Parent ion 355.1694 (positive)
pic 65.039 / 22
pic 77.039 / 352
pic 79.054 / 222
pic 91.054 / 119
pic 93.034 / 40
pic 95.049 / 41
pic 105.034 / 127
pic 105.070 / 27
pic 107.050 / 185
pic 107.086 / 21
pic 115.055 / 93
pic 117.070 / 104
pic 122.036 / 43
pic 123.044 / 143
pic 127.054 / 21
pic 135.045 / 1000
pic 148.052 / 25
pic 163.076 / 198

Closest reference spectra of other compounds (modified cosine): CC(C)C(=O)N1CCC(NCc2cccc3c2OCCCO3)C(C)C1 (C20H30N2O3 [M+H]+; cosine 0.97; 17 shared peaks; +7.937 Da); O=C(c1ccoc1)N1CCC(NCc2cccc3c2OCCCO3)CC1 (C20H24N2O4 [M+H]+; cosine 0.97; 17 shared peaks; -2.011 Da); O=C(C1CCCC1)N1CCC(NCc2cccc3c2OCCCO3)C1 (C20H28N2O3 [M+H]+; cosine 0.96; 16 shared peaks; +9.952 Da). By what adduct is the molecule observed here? [M+H]+. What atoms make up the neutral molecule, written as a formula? C17H26N2O4S. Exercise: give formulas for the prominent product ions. 163.076 C10H11O2+, 135.045 C8H7O2+, 123.044 C7H7O2+, 107.050 C7H7O+, 105.034 C7H5O+, 91.054 C7H7+, 79.054 C6H7+, 77.039 C6H5+. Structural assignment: O=S(C)(=O)NC1CCCCC1NCc1cccc2c1OCCCO2. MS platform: Bruker timsTOF Pro 2. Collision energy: 60 eV. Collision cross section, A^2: 179.8.
